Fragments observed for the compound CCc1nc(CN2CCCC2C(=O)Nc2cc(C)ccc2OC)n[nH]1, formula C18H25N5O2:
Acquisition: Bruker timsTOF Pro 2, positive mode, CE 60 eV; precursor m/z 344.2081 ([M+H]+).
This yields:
Large (over 30%): 179.130 [C9H15N4+]	110.072 [C5H8N3+]	82.066 [C5H8N+] | Medium (5 to 30%): 135.068 [C6H7N4+]	70.066 [C4H8N+]	68.050 [C4H6N+] | Small (up to 5%): 150.092 [C9H12NO+]	134.061 [C8H8NO+]	112.087 [C5H10N3+]	98.072 [C4H8N3+]
Collision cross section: 187.8
